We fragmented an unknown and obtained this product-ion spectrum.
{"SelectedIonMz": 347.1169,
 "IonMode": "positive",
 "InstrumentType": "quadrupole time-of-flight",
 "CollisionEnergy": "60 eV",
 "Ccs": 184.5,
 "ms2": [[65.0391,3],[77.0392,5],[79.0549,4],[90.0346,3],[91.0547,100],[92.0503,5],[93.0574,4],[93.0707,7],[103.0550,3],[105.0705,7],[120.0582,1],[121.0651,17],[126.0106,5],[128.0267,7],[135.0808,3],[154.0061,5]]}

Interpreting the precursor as [M+H]+ gives M = 347.1169 - 1.0073, i.e. 346.1096 Da.
Mass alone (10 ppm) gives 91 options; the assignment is C18H19ClN2O3, error +3.5 ppm, RDBE 10.
Fragment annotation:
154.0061 C7H5ClNO+, loss of C11H15NO2
128.0267 C6H7ClN+, loss of C12H13NO3
126.0106 C6H5ClN+, loss of C12H15NO3
121.0651 C8H9O+, loss of C10H11ClN2O2
105.0705 C8H9+, loss of C10H11ClN2O3
93.0707 C7H9+, loss of C11H11ClN2O3
92.0503 C6H6N+, loss of C12H14ClNO3
91.0547 C7H7+, loss of C11H13ClN2O3; benzyl/tropylium
77.0392 C6H5+, loss of C12H15ClN2O3; phenyl
Here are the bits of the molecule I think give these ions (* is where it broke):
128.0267 *Nc1cc(*)ccc1Cl
126.0106 *Nc1cc(*)ccc1Cl
121.0651 *Cc1ccccc1OC
105.0705 *CCc1ccccc1*
Everything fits CNC(=O)c1ccc(Cl)c(NC(=O)CCc2ccccc2OC)c1, a C18H19ClN2O3 molecule.
